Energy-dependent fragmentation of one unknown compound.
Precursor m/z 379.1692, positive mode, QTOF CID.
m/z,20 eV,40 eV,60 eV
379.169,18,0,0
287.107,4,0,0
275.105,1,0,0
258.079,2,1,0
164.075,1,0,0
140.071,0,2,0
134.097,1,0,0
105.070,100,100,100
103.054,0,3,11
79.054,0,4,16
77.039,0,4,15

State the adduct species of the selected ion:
[M+H]+
Identify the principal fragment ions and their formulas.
105.070 C8H9+, 103.054 C8H7+, 79.054 C6H7+, 77.039 C6H5+
From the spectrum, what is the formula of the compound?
C19H26N2O4S
Which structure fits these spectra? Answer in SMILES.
CCN(C(=O)C1CC(=O)N(Cc2ccc(C)cc2)C1)C1CCS(=O)(=O)C1
